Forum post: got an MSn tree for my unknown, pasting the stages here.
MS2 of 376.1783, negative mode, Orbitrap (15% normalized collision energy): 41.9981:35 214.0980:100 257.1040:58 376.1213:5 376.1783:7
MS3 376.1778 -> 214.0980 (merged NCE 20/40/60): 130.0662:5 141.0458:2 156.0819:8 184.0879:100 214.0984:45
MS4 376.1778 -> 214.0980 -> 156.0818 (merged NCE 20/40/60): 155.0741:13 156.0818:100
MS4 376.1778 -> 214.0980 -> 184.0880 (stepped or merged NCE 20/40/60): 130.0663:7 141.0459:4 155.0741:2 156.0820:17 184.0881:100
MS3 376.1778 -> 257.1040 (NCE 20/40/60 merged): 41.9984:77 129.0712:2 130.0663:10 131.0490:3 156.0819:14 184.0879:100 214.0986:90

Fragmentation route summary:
C21H22N5O2- -(C9H10N2O)-> C12H12N3O- -(CH2N2O)-> C11H10N-
C21H22N5O2- -(C9H10N2O)-> C12H12N3O- -(CH2O)-> C11H10N3-
C21H22N5O2- -(C8H9N)-> C13H13N4O2-
Question: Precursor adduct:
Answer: [M-H]-
Question: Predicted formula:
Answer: C21H23N5O2
Question: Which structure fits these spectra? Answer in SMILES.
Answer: Cc1cnccc1CCNC(=O)Nc1cccc(-c2n[nH]c3c2COCC3)c1
